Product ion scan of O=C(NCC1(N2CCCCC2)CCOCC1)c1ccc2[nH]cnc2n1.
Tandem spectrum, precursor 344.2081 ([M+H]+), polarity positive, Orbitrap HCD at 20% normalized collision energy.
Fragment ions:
strong (>30%): 259.1189 344.2078
medium (5-30%): 86.0962 97.0646 163.0614
weak (<5%): 229.1081
